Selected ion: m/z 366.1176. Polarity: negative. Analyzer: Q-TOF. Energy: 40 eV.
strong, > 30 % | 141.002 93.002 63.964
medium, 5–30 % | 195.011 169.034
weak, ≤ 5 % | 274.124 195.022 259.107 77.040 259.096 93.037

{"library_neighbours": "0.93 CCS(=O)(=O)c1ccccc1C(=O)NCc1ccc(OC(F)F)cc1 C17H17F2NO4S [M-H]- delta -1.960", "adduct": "[M-H]-", "candidate_formulas": "C21H21NO3S (+1.8 ppm), C13H17N7O6 (+2.3 ppm), C10H22Cl2F3N7 (-4.7 ppm), C15H26ClNO5S (+7.8 ppm), C18H23Cl2N3O (+8.3 ppm); 90 CHNOPSFCl formulas within 10 ppm", "formula": "C21H21NO3S", "fragments": "195.011 C9H7O3S-; 169.034 C8H9O2S-; 141.002 C6H5O2S-; 93.002 C2H5O2S-; 63.964 O2S-", "smiles": "CCS(=O)(=O)c1ccccc1C(=O)NC(C)c1ccc2ccccc2c1"}
